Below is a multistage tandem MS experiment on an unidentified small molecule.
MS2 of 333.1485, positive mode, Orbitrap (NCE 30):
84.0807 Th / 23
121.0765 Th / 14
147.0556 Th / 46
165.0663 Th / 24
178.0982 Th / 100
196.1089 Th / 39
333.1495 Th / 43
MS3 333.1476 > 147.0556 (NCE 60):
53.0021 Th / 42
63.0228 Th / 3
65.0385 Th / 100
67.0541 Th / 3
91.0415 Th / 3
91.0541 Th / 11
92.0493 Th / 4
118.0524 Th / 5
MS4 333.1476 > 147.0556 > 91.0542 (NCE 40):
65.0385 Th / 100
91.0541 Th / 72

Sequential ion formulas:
C17H22ClN4O+ -(C9H15ClN2)-> C8H7N2O+ -(CN2O)-> C7H7+
Question: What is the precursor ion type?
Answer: [M+H]+
Question: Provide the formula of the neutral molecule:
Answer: C17H21ClN4O
Question: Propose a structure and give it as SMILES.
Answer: CN1CCCC1c1cc(C(=O)NCCc2ccc(Cl)cc2)n[nH]1
